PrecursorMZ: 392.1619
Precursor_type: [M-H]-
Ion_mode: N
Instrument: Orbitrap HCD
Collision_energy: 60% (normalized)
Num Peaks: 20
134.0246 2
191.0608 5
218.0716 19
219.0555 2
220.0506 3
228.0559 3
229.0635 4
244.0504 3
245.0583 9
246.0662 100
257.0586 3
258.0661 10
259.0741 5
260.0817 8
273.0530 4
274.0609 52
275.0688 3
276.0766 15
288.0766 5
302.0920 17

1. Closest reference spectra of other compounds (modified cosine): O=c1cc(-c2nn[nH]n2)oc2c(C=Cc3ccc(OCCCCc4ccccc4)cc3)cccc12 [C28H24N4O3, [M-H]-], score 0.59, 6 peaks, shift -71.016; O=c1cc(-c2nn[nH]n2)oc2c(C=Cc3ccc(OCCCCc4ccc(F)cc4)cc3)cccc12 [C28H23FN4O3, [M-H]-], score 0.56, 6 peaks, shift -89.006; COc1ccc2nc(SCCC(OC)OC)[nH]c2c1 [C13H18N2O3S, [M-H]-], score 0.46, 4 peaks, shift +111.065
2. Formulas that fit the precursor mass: C14H25ClFN7O3 (+0.1 ppm), C22H23N3O4 (+0.8 ppm), C20H25F2N3OS (+1.4 ppm), C10H26F2N7O5P (-2.4 ppm); 48 CHNOPSFCl formulas within 5 ppm
3. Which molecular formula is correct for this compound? C22H23N3O4
4. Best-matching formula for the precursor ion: C22H22N3O4-
5. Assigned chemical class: Organoheterocyclic compounds > Diazanaphthalenes > Benzodiazines
6. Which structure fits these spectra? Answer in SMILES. C#Cc1cccc(Nc2ncnc3cc(OCCOC)c(OCCOC)cc23)c1
7. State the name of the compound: Erlotinib
